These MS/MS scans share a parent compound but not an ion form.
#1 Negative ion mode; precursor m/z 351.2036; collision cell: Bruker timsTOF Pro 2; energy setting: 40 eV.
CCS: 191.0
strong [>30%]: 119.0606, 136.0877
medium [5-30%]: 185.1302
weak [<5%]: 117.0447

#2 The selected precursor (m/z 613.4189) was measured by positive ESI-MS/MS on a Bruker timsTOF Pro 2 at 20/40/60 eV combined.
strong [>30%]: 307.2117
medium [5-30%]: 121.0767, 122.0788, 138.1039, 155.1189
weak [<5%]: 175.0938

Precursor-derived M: 306.2054 from 351.2036 as [M+HCOO]-, 306.2058 from 613.4189 as [2M+H]+.
Chemical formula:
C16H26N4O2
Which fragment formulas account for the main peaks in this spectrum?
from the [M+HCOO]- precursor, 185.1302 C9H17N2O2-, 136.0877 C7H10N3-, 119.0606 C7H7N2-
Top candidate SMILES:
COCC1CCC(NC(=O)NC2CCCc3cn[nH]c32)CC1
Name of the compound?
1-[4-(methoxymethyl)cyclohexyl]-3-(4,5,6,7-tetrahydro-1H-indazol-7-yl)urea
